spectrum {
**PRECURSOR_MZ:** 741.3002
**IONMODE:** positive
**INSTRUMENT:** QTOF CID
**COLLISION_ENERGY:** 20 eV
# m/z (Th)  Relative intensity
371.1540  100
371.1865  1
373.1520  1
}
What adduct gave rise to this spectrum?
[2M+H]+
State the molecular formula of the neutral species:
C19H22N4O2S
